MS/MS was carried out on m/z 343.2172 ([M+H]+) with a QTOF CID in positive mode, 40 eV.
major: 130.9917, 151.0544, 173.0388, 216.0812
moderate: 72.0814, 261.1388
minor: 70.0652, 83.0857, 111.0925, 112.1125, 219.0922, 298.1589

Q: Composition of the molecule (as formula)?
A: C16H30N4O2S
Q: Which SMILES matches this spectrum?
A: CC(C)n1cc(S(=O)(=O)N(CCN(C)C)C2CCCCC2)cn1
